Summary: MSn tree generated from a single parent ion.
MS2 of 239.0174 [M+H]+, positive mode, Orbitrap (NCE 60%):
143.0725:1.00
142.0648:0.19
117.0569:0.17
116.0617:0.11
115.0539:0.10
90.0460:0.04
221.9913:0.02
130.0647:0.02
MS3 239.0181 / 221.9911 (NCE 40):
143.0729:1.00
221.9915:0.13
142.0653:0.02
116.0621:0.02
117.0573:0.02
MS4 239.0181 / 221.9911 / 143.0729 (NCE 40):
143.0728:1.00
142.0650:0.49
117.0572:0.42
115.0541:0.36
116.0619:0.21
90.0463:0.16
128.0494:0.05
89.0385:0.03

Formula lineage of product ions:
C10H12BrN2+, minus H3N gives C10H9BrN+, minus Br gives C10H9N+
1. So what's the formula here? C10H11BrN2
2. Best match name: 2-(6-bromo-1H-indol-3-yl)ethanamine
3. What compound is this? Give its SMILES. NCCc1c[nH]c2cc(Br)ccc12
